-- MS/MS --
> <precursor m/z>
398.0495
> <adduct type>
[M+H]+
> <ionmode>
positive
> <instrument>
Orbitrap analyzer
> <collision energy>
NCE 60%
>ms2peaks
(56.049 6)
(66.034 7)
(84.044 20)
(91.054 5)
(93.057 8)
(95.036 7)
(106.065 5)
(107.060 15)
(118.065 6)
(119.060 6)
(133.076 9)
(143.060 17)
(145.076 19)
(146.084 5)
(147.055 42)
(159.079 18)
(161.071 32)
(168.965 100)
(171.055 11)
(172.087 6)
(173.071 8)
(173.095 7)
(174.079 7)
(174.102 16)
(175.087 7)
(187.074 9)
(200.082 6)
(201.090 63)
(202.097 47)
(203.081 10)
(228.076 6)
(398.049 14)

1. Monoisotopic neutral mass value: 397.0426
2. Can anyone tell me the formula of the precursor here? C19H17BrN3O2+
3. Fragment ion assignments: 202.097 C11H12N3O+, 201.090 C11H11N3O+, 168.965 C7H6Br+
4. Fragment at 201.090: C11H11N3O+
5. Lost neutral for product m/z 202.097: C8H5BrO
6. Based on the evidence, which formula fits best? C19H16BrN3O2
7. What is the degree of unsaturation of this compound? 13
8. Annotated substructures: amide; benzene ring; aryl bromide
9. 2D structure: Cn1nc(-c2ccc(NC(=O)Cc3ccc(Br)cc3)cc2)ccc1=O
